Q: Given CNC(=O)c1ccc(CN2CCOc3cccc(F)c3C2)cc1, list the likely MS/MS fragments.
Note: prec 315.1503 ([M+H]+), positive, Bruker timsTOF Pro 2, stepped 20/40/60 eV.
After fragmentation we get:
**MAJOR** 120.081 [C8H10N+],148.076,315.151 [C18H20FN2O2+]
**MODERATE** 284.109 [C17H15FNO2+],90.047 [C7H6+],166.067 [C9H9FNO+]
**MINOR** 91.055 [C7H7+],107.050,118.042,77.040,119.074 [C8H9N+],191.118 [C11H15N2O+]
Collision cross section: 177.2
